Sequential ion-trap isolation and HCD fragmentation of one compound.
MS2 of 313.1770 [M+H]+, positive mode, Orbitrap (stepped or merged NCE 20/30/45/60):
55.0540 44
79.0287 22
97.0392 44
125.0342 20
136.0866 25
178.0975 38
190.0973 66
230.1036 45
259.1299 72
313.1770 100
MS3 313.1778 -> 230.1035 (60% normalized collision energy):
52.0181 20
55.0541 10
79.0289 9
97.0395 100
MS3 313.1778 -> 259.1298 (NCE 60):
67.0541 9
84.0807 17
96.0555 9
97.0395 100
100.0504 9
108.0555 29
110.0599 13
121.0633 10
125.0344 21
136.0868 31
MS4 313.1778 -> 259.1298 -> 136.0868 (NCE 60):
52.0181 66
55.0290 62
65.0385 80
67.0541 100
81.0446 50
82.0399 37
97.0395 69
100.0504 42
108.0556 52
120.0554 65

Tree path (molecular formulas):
C16H21N6O+ -(C4H6)-> C12H15N6O+ -(C5H5N3O)-> C7H10N3+
State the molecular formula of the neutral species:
C16H20N6O
Structure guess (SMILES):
c1cnc(C(=O)N2CCCCC2c2nncn2CC2CC2)cn1
Name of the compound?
2-{2-[4-(CYCLOPROPYLMETHYL)-4H-1,2,4-TRIAZOL-3-YL]PIPERIDINE-1-CARBONYL}PYRAZINE
